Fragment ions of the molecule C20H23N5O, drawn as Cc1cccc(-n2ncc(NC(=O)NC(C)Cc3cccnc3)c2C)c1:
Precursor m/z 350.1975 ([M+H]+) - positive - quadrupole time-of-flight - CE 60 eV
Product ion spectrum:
120.0812 100 C8H10N+
144.0783 85
91.0548 44 C7H7+
92.0506 41 C6H6N+
93.0576 39 C6H7N+
159.0919 37 C10H11N2+
132.0803 37
156.0686 34 C10H8N2+
214.0979 26 C12H12N3O+
94.0653 24 C6H8N+
118.0658 23 C8H8N+
199.0744 22 C11H9N3O+
130.0653 18
